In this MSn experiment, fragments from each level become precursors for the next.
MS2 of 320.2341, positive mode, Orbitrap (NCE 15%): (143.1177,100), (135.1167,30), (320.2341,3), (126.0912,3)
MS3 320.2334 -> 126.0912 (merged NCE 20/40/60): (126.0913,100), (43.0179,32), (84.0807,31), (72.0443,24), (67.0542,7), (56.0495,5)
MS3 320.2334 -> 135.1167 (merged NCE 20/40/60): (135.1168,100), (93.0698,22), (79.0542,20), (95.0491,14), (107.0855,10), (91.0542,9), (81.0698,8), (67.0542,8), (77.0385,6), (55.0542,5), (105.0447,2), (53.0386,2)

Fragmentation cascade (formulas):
C18H30N3O2+ -(C11H18N2O)-> C7H12NO+
C18H30N3O2+ -(C8H15N3O2)-> C10H15+
Ion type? [M+H]+. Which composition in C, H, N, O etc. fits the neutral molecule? C18H29N3O2. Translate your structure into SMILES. O=C(NC1CCN(C(C)=O)CC1)NC12CC3CC(CC(C3)C1)C2.
